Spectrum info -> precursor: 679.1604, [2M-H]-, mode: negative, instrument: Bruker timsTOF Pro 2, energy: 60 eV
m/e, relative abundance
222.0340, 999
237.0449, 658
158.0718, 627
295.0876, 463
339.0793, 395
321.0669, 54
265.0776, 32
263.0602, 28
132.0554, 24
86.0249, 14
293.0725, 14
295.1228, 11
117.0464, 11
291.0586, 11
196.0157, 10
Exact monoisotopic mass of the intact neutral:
340.0841
What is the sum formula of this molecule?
C13H16N4O5S
Annotated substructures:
carboxylic acid; alcohol; sulfonamide; pyridine; pyrazole
Resolved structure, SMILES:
Cc1c(S(=O)(=O)NC(CCO)C(=O)O)cnn1-c1ccccn1
Name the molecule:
(2R)-4-hydroxy-2-[5-methyl-1-(pyridin-2-yl)-1H-pyrazole-4-sulfonamido]butanoic acid
